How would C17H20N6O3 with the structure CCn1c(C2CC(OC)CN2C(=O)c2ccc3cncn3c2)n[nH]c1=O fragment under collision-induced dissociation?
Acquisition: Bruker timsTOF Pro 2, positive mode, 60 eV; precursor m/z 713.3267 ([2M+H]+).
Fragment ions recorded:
[mass=100.0775, height=3; mass=120.0435, height=5; mass=145.0413, height=12; mass=162.0652, height=2; mass=164.0803, height=3; mass=211.1197, height=2; mass=219.1131, height=9; mass=258.0991, height=4; mass=357.1679, height=100]
